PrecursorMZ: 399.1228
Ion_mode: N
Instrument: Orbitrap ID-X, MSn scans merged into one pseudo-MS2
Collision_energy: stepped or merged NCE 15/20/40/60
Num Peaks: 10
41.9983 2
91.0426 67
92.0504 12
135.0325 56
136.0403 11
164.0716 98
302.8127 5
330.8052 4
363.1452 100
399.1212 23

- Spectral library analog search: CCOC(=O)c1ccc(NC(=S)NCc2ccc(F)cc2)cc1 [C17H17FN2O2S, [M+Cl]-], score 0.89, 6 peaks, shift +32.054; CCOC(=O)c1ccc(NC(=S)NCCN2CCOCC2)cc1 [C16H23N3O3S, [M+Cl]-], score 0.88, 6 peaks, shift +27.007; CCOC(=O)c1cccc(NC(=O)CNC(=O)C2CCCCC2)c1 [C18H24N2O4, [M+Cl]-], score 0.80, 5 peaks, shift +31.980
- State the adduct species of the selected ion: [M+Cl]-
- what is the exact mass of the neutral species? 364.1535
- Best-fit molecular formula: C20H20N4O3
- Translate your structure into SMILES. CCOC(=O)c1ccc(NC(=O)NCc2ccc(-n3cccn3)cc2)cc1
